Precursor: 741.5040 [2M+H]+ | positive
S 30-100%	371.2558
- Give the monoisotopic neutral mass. 370.2481
- Candidate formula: C20H30N6O
- Elemental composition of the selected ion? C40H61N12O2+
- Which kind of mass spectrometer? Bruker timsTOF Pro 2
- Which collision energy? 20 eV
- CCS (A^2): 278.2
